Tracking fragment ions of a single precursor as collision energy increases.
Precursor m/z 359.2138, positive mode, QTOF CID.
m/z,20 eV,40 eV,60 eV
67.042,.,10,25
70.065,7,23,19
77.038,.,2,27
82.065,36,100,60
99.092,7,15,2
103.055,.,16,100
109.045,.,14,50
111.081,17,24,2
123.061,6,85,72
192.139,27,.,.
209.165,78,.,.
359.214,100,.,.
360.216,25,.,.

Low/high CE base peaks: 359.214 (C21H28FN2O2+) / 103.055 (C8H7+).
adduct: [M+H]+
formula: C21H27FN2O2
smiles: CCCC1CC1C(=O)N1CC2C(C1)C2NC(=O)CCc1ccccc1F
